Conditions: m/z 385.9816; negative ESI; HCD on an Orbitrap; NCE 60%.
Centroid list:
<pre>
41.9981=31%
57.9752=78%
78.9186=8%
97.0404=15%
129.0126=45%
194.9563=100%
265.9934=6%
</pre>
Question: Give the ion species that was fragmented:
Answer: [M+HCOO]-
Question: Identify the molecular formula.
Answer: C12H12BrN3O2S
Question: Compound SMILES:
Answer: CCc1nnc(SCC(=O)Nc2cccc(Br)c2)o1
